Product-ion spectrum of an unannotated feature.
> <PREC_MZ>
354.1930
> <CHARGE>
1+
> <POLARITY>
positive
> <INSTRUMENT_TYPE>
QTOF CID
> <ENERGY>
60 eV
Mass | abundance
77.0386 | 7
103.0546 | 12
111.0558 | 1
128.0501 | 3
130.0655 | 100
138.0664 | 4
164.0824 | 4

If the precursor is [M+H]+, then M = 354.1930 - 1.0073 = 353.1857 Da.
Mass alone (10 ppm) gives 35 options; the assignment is C19H23N5O2, error +1.6 ppm, RDBE 11.
Interpreting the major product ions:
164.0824 C8H10N3O+, loss of C11H14N2O
138.0664 C6H8N3O+, loss of C13H16N2O
130.0655 C9H8N+, loss of C10H16N4O2
128.0501 C9H6N+, loss of C10H18N4O2
77.0386 C6H5+, loss of C13H19N5O2; phenyl
Verdict: Cn1ccnc(NCC2CN(Cc3cccc4cc[nH]c34)CCO2)c1=O (formula C19H23N5O2).
